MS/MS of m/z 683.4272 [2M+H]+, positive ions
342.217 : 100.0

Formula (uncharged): C20H27N3O2
Assigned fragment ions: 342.217 C20H28N3O2+
MS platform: Bruker timsTOF Pro 2
Which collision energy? 20 eV
CCS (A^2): 254.6
